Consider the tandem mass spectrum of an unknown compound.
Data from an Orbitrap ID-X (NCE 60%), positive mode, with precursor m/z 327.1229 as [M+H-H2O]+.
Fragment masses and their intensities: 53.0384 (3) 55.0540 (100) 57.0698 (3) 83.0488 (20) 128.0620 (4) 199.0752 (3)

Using [M+H-H2O]+, the arithmetic 327.1229 + 17.0033 gives 344.1262 Da for M.
Even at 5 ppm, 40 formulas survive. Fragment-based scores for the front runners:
C19H20O6 +0.6 ppm, 100%
C17H22F2O3S +1.2 ppm, 100%
C12H20N6O4S -1.4 ppm, 100%
C9H18F2N6O6 +1.7 ppm, 100%
Equal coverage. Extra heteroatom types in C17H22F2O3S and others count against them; C19H20O6 stands (+0.6 ppm, RDBE 10).
Going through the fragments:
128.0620 C10H8+, loss of C9H11O5
83.0488 C5H7O+, loss of C14H12O4
55.0540 C4H7+, loss of C15H12O5
Fragment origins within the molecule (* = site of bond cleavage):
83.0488 *C(=O)C(C)=CC
55.0540 *C(C)=CC
Predicted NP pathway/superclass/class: Shikimates and Phenylpropanoids; Coumarins; Pyranocoumarins
What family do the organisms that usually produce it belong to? Apiaceae
The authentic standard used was Qianhucoumarin A, C19H20O6, SMILES CC=C(C)C(=O)OC1c2c(ccc3ccc(=O)oc23)OC(C)(C)C1O.
